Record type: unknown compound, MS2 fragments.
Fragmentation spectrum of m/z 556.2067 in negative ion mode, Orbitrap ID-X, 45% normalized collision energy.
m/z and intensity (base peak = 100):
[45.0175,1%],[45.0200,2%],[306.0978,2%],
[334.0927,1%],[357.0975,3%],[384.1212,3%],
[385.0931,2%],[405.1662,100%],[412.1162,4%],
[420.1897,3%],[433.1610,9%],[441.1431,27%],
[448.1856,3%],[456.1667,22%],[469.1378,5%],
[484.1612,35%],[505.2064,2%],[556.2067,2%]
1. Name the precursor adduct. [M-H]-
2. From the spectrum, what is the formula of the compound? C26H32ClN7O5
3. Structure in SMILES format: CNC(=O)COc1cc2cc(Nc3nc(N4CCC(C(=O)N(C)C)CC4)ncc3Cl)cc(OC)c2n(C)c1=O
